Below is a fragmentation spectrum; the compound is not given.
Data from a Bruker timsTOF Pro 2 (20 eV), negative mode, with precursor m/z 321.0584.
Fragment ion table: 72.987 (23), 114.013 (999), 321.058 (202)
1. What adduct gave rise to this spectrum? [M-H]-
2. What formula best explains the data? C14H15ClN4OS
3. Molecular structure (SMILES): Clc1ccc(C(NC(=O)Nc2nnc(C)s2)C2CC2)cc1
